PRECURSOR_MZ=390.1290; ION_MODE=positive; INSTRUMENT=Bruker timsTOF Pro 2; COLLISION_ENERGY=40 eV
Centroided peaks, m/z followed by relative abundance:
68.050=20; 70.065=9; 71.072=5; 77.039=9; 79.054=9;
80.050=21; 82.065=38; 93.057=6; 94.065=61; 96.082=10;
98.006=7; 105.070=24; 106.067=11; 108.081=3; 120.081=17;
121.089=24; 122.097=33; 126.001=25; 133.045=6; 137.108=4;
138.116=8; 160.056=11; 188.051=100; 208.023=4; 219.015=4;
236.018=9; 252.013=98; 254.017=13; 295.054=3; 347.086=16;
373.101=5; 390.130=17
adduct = [M+H]+
neutral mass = 389.1209
precursor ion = C19H21FN3O3S+
fragments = 252.013 C11H7FNO3S+; 188.051 C11H7FNO+; 126.001 C5H4NOS+; 122.097 C8H12N+; 121.089 C8H11N+; 105.070 C8H9+; 94.065 C6H8N+; 82.065 C5H8N+
formula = C19H20FN3O3S
rdbe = 11
groups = secondary amine; sulfonamide; benzene ring; pyridine; piperidine; pyrrolidine; aryl fluoride
smiles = n1cccc(S(=O)(=O)NC23CC4CCC(N4)C2C3)c1Oc1ccc(F)cc1
